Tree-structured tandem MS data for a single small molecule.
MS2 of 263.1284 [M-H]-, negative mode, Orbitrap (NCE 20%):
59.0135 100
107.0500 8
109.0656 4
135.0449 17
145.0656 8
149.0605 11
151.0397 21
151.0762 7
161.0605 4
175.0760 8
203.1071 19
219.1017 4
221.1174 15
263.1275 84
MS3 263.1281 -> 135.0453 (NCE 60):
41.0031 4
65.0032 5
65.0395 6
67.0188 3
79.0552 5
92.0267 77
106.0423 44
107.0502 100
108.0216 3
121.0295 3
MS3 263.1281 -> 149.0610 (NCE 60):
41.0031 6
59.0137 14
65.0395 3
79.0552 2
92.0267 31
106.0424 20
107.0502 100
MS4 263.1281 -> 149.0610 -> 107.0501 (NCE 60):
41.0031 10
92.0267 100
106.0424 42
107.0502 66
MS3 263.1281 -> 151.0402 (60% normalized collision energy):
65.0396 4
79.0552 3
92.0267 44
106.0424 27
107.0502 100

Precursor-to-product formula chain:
C15H19O4- -(C7H12O2)-> C8H7O2-
C15H19O4- -(C6H10O2)-> C9H9O2- -(C2H2O)-> C7H7O-
Q: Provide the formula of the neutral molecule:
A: C15H20O4
Q: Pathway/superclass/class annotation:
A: Terpenoids > Meroterpenoids
Q: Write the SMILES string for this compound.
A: Cc1ccc(C(C)(O)C(=O)C=CC(C)(C)O)c(O)c1
Q: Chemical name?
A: Ligustiphenol
Q: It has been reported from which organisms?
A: Ostericum grosseserratum
